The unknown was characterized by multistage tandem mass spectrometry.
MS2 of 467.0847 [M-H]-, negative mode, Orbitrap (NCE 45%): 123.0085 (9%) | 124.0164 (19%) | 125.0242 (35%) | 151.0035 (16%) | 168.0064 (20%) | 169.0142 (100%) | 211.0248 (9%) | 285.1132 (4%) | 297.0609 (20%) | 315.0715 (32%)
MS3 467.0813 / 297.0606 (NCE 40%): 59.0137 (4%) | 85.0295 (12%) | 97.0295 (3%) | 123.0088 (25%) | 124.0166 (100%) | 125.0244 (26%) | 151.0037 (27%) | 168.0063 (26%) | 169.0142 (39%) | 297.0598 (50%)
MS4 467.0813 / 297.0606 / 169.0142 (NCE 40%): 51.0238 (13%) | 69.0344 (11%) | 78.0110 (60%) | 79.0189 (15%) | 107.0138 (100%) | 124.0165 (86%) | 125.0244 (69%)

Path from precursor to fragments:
C20H19O13-, minus C7H6O5 gives C13H13O8-, minus C6H8O3 gives C7H5O5-
FORMULA: C20H20O13
CLASS: Benzoic acids and derivatives
SMILES: O=C(OCC1OCC(OC(=O)c2cc(O)c(O)c(O)c2)C(O)C1O)c1cc(O)c(O)c(O)c1
NAME: Ginnalin a
